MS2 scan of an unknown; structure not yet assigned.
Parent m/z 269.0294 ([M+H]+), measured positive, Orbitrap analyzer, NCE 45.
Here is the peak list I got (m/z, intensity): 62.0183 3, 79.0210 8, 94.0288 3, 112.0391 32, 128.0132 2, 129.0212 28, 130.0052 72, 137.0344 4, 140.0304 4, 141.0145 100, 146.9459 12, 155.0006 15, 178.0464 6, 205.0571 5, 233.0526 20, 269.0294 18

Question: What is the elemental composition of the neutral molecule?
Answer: C12H7ClF2N2O
Question: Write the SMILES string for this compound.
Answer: O=C(Nc1ccc(Cl)nc1)c1ccc(F)c(F)c1
